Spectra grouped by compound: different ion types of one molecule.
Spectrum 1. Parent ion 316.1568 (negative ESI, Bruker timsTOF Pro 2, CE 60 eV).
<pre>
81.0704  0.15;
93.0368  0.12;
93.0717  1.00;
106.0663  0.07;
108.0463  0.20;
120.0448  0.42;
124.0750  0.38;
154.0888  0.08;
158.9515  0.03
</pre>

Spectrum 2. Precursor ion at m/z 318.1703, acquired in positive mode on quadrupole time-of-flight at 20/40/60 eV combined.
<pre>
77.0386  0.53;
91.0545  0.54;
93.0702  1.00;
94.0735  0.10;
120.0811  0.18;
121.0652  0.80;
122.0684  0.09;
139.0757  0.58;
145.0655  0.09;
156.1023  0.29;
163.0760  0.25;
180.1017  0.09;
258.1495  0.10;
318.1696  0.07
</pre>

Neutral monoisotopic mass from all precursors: 317.1641 from 316.1568 as [M-H]-, 317.1630 from 318.1703 as [M+H]+.
formula	C18H23NO4
fragments	from the [M+H]+ precursor, 139.0757 C8H11O2+, 121.0652 C8H9O+, 93.0702 C7H9+, 91.0545 C7H7+, 77.0386 C6H5+
name	3-(2-methylphenyl)-3-({6-oxaspiro[2.5]octan-1-yl}formamido)propanoic acid
smiles	Cc1ccccc1C(CC(=O)O)NC(=O)C1CC12CCOCC2
